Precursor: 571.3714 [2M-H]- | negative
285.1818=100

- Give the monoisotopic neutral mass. 286.1893
- Formula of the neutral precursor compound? C14H26N2O4
- What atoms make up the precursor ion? C28H51N4O8-
- Anyone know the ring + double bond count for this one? 3
- Instrument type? Bruker timsTOF Pro 2
- CE: 20 eV
- Collision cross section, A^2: 244.3
